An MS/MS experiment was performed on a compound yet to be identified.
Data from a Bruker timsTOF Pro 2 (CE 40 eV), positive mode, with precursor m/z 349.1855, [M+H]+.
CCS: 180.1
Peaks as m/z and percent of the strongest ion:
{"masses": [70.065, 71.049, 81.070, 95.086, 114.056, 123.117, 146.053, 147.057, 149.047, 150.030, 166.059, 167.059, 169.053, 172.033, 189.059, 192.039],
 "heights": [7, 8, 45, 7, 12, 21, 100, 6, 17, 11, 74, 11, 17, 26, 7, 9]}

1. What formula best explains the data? C15H23F3N4O2
2. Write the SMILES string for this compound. Cn1cc(NC(=O)NCCC2CCC(C)(C)CO2)c(C(F)(F)F)n1
